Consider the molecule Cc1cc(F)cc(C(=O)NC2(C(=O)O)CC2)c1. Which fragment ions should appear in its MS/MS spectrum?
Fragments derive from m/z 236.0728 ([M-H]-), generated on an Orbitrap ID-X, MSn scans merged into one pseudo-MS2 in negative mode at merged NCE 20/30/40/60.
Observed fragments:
tall [>30%]:
89.039, 109.046, 192.083, 236.072
medium [5-30%]:
82.030, 165.072
